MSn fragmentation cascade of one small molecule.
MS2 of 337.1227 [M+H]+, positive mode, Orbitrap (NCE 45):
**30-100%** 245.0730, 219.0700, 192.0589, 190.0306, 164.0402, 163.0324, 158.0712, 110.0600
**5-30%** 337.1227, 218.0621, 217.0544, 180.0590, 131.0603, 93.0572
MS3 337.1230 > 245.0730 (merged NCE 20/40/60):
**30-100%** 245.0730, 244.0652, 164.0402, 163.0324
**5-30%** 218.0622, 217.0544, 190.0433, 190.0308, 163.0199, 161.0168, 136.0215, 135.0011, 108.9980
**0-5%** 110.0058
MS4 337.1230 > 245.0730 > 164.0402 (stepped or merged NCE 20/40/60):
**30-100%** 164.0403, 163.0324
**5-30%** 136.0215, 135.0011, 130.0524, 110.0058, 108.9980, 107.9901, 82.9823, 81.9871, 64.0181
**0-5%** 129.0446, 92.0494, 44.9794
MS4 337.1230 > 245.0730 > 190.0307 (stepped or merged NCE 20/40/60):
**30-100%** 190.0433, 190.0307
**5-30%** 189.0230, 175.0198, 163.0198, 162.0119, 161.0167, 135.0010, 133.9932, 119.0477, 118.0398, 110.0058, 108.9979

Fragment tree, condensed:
C17H17N6S+ -(C6H6N)-> C11H11N5S+ -(C3H3N3)-> C8H8N2S+
C17H17N6S+ -(C6H6N)-> C11H11N5S+ -(C3H5N)-> C8H6N4S+
So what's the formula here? C17H16N6S
In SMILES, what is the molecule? CCc1nc(Nc2cnn(Cc3ccccn3)c2)c2ccsc2n1
